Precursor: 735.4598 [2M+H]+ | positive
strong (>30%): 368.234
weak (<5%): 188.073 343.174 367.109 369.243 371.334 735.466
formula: C22H29N3O2
smiles: C1CC2C(CCCN2C2CC2)CN1C(=O)c1ccc(N2CCCC2=O)cc1
instrument: Bruker timsTOF Pro 2
collision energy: 20/40/60 eV combined
ccs: 275.2
